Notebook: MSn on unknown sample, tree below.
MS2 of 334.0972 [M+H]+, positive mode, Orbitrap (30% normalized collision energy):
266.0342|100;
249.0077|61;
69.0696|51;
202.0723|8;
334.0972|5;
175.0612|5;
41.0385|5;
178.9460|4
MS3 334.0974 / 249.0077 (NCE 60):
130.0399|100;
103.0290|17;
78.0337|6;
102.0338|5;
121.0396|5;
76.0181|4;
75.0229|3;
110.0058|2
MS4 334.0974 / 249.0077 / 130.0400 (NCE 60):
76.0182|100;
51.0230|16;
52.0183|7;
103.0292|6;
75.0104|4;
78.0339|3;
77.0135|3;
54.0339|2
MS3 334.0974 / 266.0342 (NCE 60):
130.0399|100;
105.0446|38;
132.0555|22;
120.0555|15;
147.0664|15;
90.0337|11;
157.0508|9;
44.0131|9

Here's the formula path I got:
C14H16N5O3S+, minus C5H11N gives C9H5N4O3S+
C14H16N5O3S+, minus C5H8 gives C9H8N5O3S+
Provide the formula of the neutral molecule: C14H15N5O3S. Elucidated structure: CC1(NC(=O)c2ccc3c(c2)S(=O)(=O)Nc2ncnn2-3)CCC1.
